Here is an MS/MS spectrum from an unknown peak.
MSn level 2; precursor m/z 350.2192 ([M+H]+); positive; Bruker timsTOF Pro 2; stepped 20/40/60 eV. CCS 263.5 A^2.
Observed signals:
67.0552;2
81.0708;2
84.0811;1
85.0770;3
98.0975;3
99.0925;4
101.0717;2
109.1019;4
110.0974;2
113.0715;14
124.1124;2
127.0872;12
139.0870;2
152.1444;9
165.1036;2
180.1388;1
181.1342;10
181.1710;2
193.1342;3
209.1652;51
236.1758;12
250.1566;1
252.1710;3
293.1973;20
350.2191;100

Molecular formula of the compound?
C17H27N5O3
SMILES:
O=C1NCCC1N1CCC(NC(=O)Cc2nonc2C)CC(C)(C)C1
